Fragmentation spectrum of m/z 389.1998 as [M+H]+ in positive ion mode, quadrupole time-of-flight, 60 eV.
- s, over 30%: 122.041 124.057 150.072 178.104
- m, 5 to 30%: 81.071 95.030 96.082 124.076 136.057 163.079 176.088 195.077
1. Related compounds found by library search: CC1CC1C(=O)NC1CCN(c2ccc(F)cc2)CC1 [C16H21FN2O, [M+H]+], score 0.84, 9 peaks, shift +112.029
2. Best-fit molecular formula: C20H25FN4O3
3. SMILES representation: C1(=O)NC(=O)C2(C)CN(C(=O)NC3CCN(c4ccc(F)cc4)CC3)CC12C
